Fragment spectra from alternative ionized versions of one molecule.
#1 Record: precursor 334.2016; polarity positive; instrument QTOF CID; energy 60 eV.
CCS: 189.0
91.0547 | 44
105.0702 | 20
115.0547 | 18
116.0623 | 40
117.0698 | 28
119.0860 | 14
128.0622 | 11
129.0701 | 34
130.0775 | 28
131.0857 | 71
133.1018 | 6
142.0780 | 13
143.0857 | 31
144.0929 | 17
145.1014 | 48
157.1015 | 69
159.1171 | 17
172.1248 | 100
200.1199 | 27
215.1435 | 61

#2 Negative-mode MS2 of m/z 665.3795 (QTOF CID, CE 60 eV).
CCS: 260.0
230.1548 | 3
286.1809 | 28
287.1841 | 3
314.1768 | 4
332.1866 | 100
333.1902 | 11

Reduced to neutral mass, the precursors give 333.1943 from 334.2016 as [M+H]+, 333.1934 from 665.3795 as [2M-H]-.
formula: C19H27NO4
fragments: from the [2M-H]- precursor, 332.1866 C19H26NO4-, 314.1768 C19H24NO3-, 286.1809 C18H24NO2-, 230.1548 C15H20NO-
smiles: CC(O)(CNC(=O)c1ccc2c(c1)C(C)(C)CCC2(C)C)C(=O)O
name: 2-hydroxy-2-methyl-3-[(5,5,8,8-tetramethyl-5,6,7,8-tetrahydronaphthalen-2-yl)formamido]propanoic acid
